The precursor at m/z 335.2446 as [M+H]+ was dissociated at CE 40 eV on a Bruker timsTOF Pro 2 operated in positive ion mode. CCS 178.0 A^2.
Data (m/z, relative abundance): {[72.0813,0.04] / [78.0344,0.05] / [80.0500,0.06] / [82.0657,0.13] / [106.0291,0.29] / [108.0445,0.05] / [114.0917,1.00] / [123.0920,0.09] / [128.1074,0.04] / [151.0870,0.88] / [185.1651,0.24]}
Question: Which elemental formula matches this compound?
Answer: C18H30N4O2
Question: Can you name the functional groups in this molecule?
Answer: amide, methoxy, tertiary amine, pyrrolidine
Question: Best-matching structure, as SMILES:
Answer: c1cc(CN2CC(OC)CC2CN2CCCC2)[nH]c1C(=O)N(C)C
Question: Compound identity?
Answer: 5-{[(2S,4S)-4-methoxy-2-[(pyrrolidin-1-yl)methyl]pyrrolidin-1-yl]methyl}-N,N-dimethyl-1H-pyrrole-2-carboxamide
